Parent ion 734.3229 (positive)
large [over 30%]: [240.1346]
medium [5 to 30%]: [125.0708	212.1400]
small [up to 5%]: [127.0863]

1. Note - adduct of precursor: [M+H]+
2. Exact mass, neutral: 733.3162
3. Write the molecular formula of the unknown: C40H49Cl2N5O4
4. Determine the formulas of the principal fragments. 240.1346 C11H18N3O3+, 212.1400 C10H18N3O2+, 127.0863 C6H11N2O+, 125.0708 C6H9N2O+
5. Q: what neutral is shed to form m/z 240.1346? C29H32Cl2N2O
6. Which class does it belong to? Phenylpropanoids and polyketides / Stilbenes
7. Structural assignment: c1cc(C(C)(C)C)cc(OCC)c1C1=NC(C)(c2ccc(Cl)cc2)C(C)(c2ccc(Cl)cc2)N1C(=O)N1CCN(CC(=O)N2CCOCC2)CC1
8. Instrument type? Orbitrap ID-X
9. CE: NCE 30%
